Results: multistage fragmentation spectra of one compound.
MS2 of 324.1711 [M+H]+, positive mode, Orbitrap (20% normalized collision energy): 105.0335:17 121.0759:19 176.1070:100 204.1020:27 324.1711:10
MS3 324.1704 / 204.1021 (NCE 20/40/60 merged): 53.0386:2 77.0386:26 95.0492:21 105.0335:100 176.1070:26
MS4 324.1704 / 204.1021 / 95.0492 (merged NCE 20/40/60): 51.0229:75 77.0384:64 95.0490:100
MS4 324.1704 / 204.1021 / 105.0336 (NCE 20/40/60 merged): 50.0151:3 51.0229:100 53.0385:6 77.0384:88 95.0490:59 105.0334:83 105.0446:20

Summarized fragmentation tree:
C19H22N3O2+, minus C7H8N2 gives C12H14NO2+, minus C5H9NO gives C7H5O+
Formula: C19H21N3O2
Smiles: CC(C)C(NC(=O)c1ccccc1)C(=O)NN=Cc1ccccc1
